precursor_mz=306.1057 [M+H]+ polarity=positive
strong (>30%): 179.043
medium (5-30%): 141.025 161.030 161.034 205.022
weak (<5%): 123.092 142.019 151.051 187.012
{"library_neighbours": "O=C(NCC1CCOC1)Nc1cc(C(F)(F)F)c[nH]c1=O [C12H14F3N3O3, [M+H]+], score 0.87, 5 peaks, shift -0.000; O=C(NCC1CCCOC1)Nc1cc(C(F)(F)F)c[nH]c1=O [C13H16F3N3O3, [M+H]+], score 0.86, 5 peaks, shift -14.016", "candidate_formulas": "C9H19Cl2F2N5 (-0.4 ppm), C12H14F3N3O3 (-1.0 ppm), C7H20FN5O3S2 (-2.4 ppm), C15H16FN3OS (-4.5 ppm), C11H22Cl2FNO3 (+7.7 ppm); 44 CHNOPSFCl formulas within 10 ppm", "formula": "C12H14F3N3O3", "precursor_ion": "C12H15F3N3O3+", "fragments": "205.022 C7H4F3N2O2+; 187.012 C7H2F3N2O+; 179.043 C6H6F3N2O+; 161.034 C8H5N2O2+; 141.025 C6H3F2N2+", "smiles": "O=C(Nc1cc(C(F)(F)F)c[nH]c1=O)NC1CCOCC1", "instrument": "Bruker timsTOF Pro 2", "collision_energy": "40 eV", "ccs": "167.9"}
